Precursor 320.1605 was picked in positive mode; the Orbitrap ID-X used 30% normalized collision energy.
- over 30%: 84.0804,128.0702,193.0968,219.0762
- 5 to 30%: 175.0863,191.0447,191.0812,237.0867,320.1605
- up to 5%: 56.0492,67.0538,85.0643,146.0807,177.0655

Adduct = [M+H]+
Diagnostic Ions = 84.0804 = tetrahydropyridinium (piperidine type)
Formula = C16H21N3O4
Smiles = COC(=O)c1cnc2c(c1)CCCN2C(=O)N1CCCC(O)C1
